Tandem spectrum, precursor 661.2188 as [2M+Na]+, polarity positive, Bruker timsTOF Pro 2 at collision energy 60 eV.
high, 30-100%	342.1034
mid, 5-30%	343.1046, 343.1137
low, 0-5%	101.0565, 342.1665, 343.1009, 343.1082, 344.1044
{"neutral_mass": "319.1144", "formula": "C13H16F3N3O3", "rdbe": "6"}
